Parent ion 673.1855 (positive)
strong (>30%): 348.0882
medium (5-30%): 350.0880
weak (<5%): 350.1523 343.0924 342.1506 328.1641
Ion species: [2M+Na]+. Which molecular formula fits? C15H19NO5S. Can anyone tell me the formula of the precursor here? C30H38N2NaO10S2+. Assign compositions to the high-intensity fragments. 348.0882 C15H19NNaO5S+. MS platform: Bruker timsTOF Pro 2. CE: 20 eV. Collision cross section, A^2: 247.7.
